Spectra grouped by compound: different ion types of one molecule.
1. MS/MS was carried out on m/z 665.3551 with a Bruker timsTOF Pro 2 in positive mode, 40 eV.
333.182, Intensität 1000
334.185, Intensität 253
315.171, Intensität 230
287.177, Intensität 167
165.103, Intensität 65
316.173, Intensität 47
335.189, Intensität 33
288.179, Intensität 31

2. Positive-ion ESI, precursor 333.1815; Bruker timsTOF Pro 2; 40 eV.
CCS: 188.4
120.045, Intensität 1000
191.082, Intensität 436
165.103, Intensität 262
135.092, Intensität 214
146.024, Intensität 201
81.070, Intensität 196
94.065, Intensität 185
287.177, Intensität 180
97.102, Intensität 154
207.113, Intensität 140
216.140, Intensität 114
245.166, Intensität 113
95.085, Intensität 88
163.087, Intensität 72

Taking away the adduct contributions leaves 332.1739 from 665.3551 as [2M+H]+; 332.1742 from 333.1815 as [M+H]+.
1. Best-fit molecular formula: C18H24N2O4
2. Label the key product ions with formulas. from the [M+H]+ precursor, 191.082 C10H11N2O2+; 165.103 C9H13N2O+; 146.024 C8H4NO2+; 135.092 C8H11N2+; 120.045 C7H6NO+
3. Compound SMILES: CCNC(=O)c1ccc(NC(=O)CC2(C(=O)O)CCCCC2)cc1
